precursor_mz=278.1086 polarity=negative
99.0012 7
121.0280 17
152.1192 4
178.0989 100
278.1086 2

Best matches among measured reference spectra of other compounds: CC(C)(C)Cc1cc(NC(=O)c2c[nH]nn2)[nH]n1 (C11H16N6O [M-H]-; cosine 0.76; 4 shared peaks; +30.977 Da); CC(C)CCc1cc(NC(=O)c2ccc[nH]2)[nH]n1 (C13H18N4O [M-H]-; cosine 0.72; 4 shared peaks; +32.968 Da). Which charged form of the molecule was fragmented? [M-H]-. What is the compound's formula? C12H17N5OS. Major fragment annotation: 178.0989 C9H12N3O-, 121.0280 C5H3N3O-, 99.0012 C3H3N2S-. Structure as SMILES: CC(C)(C)Cc1cc(NC(=O)Nc2nccs2)n[nH]1. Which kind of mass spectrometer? Bruker timsTOF Pro 2. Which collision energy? stepped 20/40/60 eV. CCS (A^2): 267.3.
